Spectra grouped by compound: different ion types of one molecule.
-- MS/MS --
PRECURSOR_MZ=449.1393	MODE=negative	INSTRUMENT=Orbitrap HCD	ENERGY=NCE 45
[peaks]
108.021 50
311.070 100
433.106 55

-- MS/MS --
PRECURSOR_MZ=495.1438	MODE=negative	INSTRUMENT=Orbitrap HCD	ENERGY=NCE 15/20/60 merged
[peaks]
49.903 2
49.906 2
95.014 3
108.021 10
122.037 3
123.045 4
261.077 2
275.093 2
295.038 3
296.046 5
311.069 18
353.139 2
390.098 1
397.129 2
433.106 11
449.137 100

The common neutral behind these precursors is 450.1466 from 449.1393 as [M-H]-, 450.1456 from 495.1438 as [M+HCOO]-.
1. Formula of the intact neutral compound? C24H23ClN4O3
2. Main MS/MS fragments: from the [M-H]- precursor, 433.106 C23H18ClN4O3-, 311.070 C16H12ClN4O-
3. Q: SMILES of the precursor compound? COc1cc(OC)cc(C(=O)Nc2ccc(Cl)c(-c3nc4ccc(N(C)C)cc4[nH]3)c2)c1
4. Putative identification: HhAntag
